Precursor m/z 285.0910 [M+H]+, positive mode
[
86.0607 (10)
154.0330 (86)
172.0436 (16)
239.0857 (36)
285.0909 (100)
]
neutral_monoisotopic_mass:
284.0831
Formulas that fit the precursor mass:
C12H16N2O4S (+2.3 ppm), C10H18F2N2OS2 (+3.0 ppm), C9H14F6O3 (-3.5 ppm), C9H15ClF2N4O2 (-5.1 ppm), C8H9F5N6 (+10.0 ppm); 42 CHNOPSFCl formulas within 10 ppm
From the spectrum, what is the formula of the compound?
C12H16N2O4S
Detected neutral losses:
CH2O2 (formic acid (or H2O + CO)) to 239.0857
Please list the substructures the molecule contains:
carboxylic acid; amide; morpholine; thiazole
Translate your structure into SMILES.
CC(C)c1nc(C(=O)N2CCOC(C(=O)O)C2)cs1
Instrument:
Bruker timsTOF Pro 2
CE:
20 eV
Collision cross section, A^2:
160.1
